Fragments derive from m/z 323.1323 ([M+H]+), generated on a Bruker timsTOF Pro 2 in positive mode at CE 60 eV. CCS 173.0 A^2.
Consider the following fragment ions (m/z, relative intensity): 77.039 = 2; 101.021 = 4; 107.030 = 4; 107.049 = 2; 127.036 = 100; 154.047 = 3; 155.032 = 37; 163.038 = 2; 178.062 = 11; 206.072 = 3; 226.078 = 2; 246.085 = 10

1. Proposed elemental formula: C15H16F2N4O2
2. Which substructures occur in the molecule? amide; benzene ring; pyrazole
3. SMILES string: CC(C)c1n[nH]c(C(N)=O)c1NC(=O)c1cccc(C(F)F)c1
